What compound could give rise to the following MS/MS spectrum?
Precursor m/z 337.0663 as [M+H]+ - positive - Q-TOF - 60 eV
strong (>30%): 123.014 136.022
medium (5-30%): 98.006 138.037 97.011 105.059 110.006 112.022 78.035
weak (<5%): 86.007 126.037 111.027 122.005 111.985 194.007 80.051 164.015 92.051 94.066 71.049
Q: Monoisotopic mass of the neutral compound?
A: 336.0580
Q: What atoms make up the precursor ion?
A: C15H14FN2O4S+
Q: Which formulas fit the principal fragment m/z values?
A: 136.022 C7H6NS+; 123.014 C6H5NS+; 98.006 C4H4NS+
Q: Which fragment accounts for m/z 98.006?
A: C4H4NS+
Q: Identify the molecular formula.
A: C15H13FN2O4S
Q: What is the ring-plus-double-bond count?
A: 10
Q: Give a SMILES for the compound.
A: O=C(O)c1ccc(F)c(NC(=O)c2cnc(C3CCCO3)s2)c1
